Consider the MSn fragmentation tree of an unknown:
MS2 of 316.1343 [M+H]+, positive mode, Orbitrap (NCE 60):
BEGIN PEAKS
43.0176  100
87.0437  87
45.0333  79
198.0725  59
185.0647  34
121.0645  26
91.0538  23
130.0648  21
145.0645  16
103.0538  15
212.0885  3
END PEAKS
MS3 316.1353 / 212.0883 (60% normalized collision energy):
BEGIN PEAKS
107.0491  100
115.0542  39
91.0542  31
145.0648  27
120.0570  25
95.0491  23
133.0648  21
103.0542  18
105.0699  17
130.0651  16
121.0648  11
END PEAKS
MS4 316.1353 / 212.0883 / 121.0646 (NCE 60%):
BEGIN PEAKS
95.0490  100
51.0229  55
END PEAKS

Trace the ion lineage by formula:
C15H20F2NO4+, minus C4H8O3 gives C11H12F2NO+, minus C3H3F2N gives C8H9O+
formula: C15H19F2NO4
smiles: O=C(O)CCCN1CCOC(c2ccc(OC(F)F)cc2)C1
